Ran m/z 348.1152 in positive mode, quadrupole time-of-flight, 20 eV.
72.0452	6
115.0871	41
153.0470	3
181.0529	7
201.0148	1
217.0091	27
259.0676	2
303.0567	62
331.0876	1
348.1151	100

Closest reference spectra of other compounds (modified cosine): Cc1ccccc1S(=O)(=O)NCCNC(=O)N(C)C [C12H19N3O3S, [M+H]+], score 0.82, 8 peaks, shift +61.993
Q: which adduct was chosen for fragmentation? [M+H]+
Provide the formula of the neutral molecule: C14H22ClN3O3S
What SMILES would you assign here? CC(C)c1ccc(Cl)c(S(=O)(=O)NCCNC(=O)N(C)C)c1
